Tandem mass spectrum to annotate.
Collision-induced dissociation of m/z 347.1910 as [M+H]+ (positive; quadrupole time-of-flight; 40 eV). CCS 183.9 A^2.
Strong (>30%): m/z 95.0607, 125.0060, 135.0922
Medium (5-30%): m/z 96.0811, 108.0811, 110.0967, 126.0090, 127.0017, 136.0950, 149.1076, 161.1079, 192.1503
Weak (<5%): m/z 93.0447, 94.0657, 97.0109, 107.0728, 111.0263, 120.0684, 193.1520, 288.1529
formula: C18H26N4OS
smiles: Cc1cscc1C(=O)N(C)CC1CCCN(C)C1c1cnn(C)c1
